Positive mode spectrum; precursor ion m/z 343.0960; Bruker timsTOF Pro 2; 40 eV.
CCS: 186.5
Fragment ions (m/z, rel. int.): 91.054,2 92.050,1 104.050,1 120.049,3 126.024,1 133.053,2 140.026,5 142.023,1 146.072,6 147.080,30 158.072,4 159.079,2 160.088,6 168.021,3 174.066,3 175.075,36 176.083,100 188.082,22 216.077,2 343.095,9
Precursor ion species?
[M+H]+
Provide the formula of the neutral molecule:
C17H15ClN4O2
SMILES:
Cn1ncnc1-c1ccc(OCC(=O)Nc2cccc(Cl)c2)cc1
